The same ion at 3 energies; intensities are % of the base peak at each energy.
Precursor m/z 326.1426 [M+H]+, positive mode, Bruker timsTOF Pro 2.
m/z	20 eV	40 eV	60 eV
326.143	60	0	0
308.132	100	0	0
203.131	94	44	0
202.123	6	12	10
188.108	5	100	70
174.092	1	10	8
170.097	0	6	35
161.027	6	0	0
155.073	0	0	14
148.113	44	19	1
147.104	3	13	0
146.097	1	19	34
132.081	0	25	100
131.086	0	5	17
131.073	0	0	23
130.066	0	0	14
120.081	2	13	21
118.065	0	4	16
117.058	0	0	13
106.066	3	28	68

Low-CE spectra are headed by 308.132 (C16H22NO3S+); high-CE spectra are headed by 132.081 (C9H10N+).
- Propose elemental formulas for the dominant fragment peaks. 308.132 C16H22NO3S+, 203.131 C13H17NO+, 202.123 C13H16NO+, 188.108 C12H14NO+, 170.097 C12H12N+, 148.113 C10H14N+, 147.104 C10H13N+, 146.097 C10H12N+
- Formula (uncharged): C16H23NO4S
- SMILES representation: CC(O)CS(=O)(=O)C(C)C(=O)N1c2ccccc2CCC1C
